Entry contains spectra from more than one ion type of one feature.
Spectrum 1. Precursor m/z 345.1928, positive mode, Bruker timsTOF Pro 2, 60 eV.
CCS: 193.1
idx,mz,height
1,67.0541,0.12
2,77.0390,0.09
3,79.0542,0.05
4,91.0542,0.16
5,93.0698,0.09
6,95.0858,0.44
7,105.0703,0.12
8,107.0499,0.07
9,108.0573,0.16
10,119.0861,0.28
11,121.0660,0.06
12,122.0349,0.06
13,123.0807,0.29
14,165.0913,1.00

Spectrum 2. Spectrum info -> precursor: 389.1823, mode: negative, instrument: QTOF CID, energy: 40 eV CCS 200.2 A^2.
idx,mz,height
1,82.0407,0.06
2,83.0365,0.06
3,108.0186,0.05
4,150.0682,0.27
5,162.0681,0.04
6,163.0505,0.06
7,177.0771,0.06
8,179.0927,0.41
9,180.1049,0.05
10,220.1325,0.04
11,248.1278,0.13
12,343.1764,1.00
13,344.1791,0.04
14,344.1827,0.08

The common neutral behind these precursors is 344.1855 from 345.1928 as [M+H]+; 344.1841 from 389.1823 as [M+HCOO]-.
formula: C18H24N4O3
fragments: from the [M+HCOO]- precursor, 343.1764 C18H23N4O3-, 248.1278 C14H18NO3-, 150.0682 C7H8N3O-, 108.0186 C4H2N3O-, 82.0407 C3H4N3-
smiles: Cc1oc(C(C)(C)C)cc1C(=O)N1CCC(C(=O)Nc2cn[nH]c2)C1
name: 1-(5-tert-butyl-2-methylfuran-3-carbonyl)-N-(1H-pyrazol-4-yl)pyrrolidine-3-carboxamide
